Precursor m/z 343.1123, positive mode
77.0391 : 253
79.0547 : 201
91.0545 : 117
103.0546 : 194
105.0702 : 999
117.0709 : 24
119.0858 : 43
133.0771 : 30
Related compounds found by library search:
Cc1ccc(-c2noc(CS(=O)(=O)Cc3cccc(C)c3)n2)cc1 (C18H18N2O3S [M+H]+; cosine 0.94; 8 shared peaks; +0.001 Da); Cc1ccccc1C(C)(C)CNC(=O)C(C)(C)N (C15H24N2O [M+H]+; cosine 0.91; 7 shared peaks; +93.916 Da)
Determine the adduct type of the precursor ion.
[M+H]+
Possible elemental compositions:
C18H18N2O3S (+3.5 ppm), C14H22F3O2PS (+5.8 ppm), C11H12F6N6 (+6.6 ppm); 87 CHNOPSFCl formulas within 10 ppm
Molecular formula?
C18H18N2O3S
Identify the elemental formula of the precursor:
C18H19N2O3S+
Are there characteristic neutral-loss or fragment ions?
91.0545 = benzyl/tropylium, 77.0391 = phenyl
Equivalents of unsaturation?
11
Tentative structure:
c1cc(C)cc(-c2noc(CS(=O)(=O)Cc3cccc(C)c3)n2)c1
Instrument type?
Bruker timsTOF Pro 2
Which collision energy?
60 eV
